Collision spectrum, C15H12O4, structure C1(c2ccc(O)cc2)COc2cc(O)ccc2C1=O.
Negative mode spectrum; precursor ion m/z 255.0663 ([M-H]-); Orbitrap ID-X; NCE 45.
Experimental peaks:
255.0651	24	C15H11O4-
153.0185	92
149.0235	999	C8H5O3-
135.0080	186	C7H3O3-
121.0288	80	C7H5O2-
119.0495	25	C8H7O-
93.0340	25	C6H5O-
91.0183	203	C6H3O-
